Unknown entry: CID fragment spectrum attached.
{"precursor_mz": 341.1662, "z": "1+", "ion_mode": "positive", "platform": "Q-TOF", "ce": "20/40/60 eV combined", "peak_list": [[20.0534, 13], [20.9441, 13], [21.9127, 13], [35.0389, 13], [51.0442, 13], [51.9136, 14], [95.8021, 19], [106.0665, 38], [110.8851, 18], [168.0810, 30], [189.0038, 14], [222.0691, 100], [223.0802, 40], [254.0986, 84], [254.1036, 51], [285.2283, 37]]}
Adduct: [M+H]+
Formula: C20H21FN2O2
Smiles: c1cc(OC)ccc1-c1[nH]c2ccc(F)cc2c1CCC(=O)N(C)C
